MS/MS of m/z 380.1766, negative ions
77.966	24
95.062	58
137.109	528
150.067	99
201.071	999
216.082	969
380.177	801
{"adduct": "[M-H]-", "formula": "C17H27N5O3S", "fragments": "201.071 C8H13N2O2S-; 150.067 C7H8N3O-; 137.109 C8H13N2-; 95.062 C5H7N2-", "smiles": "CCc1nn(C)c(CC)c1S(=O)(=O)NC1CCOC1c1cnn(CC)c1", "instrument": "Bruker timsTOF Pro 2", "collision_energy": "40 eV", "ccs": "189.0"}
